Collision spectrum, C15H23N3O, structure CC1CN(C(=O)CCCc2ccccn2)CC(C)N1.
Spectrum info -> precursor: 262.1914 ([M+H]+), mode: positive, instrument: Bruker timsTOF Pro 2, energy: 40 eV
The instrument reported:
148.077 231
120.082 999
92.051 85
CCS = 163.6
